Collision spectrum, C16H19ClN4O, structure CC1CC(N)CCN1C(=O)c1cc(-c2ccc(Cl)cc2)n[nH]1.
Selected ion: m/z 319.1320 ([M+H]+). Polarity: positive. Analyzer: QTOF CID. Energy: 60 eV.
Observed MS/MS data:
#m/z	intensità
98.098	0.06
112.008	0.04
115.043	0.03
122.999	0.07
138.012	0.04
142.044	0.02
149.015	0.13
150.011	1.00
177.021	0.06
205.017	0.49
